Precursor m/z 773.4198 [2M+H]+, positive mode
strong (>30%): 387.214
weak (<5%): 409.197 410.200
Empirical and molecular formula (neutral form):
C19H26N6O3
Looking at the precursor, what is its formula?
C38H53N12O6+
Fragment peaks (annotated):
387.214 C19H27N6O3+
Instrument:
Bruker timsTOF Pro 2
Collision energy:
20 eV
Collision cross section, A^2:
266.8
